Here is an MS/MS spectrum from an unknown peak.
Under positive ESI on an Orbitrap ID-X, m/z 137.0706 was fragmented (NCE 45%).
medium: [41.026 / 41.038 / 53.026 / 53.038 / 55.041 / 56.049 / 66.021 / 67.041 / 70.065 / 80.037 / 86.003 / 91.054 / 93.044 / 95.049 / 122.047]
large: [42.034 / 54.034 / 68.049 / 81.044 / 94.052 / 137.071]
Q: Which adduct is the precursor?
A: [M+H-H2O]+
Q: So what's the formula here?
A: C7H10N2O2
Q: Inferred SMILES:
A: CCc1cc(C(=O)O)nn1C
